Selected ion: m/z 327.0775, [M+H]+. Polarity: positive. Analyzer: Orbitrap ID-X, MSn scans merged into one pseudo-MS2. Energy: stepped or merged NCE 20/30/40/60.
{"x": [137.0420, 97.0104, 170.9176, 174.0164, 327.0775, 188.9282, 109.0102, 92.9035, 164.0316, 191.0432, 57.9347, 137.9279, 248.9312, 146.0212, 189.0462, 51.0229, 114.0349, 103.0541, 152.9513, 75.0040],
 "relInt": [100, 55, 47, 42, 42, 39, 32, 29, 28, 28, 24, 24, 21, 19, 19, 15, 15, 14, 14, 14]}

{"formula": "C15H13F3N2OS", "smiles": "O=C(NCC1(c2ccsc2)CC1)c1ccc(C(F)(F)F)nc1"}
